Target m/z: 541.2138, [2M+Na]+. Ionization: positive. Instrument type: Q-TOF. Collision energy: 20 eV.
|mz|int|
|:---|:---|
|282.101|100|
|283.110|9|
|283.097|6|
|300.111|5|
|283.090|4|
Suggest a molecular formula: C14H14FN3O
